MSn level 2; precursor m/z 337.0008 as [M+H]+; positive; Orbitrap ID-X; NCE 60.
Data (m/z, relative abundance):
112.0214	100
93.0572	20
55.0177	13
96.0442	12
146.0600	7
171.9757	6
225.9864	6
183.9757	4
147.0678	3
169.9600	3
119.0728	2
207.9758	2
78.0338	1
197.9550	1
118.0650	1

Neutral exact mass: 335.9932
Based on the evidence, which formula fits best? C14H13BrN2OS
Give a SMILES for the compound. N(C(=O)CCSc1ccccn1)c1ccc(Br)cc1
